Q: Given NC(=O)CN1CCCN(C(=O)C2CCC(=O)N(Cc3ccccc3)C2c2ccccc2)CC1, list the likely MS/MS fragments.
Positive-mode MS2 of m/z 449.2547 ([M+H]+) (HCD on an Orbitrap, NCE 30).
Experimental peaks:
mz: [196.1121,91.0539,156.1130,158.1286,254.1504,156.0766,184.1081,113.1070]
intensity: [999,673,327,321,244,230,158,81]
